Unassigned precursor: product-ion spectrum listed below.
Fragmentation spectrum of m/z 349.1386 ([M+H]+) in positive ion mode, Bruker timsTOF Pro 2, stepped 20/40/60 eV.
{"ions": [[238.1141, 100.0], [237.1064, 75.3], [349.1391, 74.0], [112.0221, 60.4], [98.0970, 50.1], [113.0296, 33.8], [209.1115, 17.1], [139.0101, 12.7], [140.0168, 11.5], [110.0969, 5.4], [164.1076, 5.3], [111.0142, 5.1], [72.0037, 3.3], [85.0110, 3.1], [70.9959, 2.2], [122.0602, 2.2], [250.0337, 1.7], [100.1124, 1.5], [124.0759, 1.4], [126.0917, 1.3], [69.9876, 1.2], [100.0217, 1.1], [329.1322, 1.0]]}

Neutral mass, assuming [M+H]+: 349.1386 - 1.0073 = 348.1313 Da.
Formula: C18H21FN2O2S, +1.6 ppm, RDBE 9 (one of 87 candidates at 10 ppm).
Annotated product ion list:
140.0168 C6H6NOS+, loss of C12H16FNO
113.0296 C5H7NS+, loss of C13H15FNO2
112.0221 C5H6NS+, loss of C13H16FNO2
110.0969 C7H12N+, loss of C11H10FNO2S
98.0970 C6H12N+, loss of C12H10FNO2S
Fragment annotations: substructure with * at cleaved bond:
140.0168 *Cc1nc(C)c(C(*)=O)s1
113.0296 *Cc1nc(C)c(*)s1
112.0221 *Cc1nc(C)c(*)s1
98.0970 *N1CCC(C)CC1
Formula C18H21FN2O2S - structure c1(OCc2nc(C)c(C(=O)N3CCC(C)CC3)s2)ccc(F)cc1.
Isomers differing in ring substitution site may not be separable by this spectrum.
